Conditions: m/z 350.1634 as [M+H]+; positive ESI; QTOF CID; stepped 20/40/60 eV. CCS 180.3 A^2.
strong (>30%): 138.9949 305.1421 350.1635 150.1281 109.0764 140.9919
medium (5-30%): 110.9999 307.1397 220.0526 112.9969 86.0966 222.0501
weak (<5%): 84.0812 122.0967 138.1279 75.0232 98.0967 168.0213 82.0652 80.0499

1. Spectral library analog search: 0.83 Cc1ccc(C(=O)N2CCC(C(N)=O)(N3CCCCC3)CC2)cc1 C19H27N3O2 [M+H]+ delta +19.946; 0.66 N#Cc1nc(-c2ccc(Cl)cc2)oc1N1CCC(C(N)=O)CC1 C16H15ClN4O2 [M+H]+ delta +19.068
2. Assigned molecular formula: C18H24ClN3O2
3. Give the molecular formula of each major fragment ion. 305.1421 C17H22ClN2O+; 150.1281 C10H16N+; 138.9949 C7H4ClO+; 110.9999 C6H4Cl+; 109.0764 C6H9N2+
4. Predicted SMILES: O=C(N)C1(N2CCCCC2)CCN(C(=O)c2ccccc2Cl)CC1
